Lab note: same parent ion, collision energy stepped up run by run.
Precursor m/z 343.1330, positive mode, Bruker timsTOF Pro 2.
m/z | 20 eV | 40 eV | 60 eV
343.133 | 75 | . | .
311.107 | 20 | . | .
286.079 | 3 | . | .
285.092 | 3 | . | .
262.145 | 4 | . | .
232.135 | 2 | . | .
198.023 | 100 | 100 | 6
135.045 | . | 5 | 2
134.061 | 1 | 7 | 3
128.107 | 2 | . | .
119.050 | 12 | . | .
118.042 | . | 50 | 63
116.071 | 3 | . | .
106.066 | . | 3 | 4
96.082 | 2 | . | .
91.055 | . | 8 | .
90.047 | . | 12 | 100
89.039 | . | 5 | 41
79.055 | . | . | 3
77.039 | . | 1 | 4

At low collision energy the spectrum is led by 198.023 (C8H8NO3S+); at high energy, 90.047 (C7H6+) takes over.
- What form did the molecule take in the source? [M+H]+
- Major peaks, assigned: 311.107 C14H19N2O4S+; 198.023 C8H8NO3S+; 119.050 C8H7O+; 118.042 C8H6O+; 90.047 C7H6+; 89.039 C7H5+
- What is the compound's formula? C15H22N2O5S
- State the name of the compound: {3-[2-(methoxymethyl)-6-methylmorpholine-4-carbonyl]phenyl}methanesulfonamide
- Which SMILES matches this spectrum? COCC1CN(C(=O)c2cccc(CS(N)(=O)=O)c2)CC(C)O1
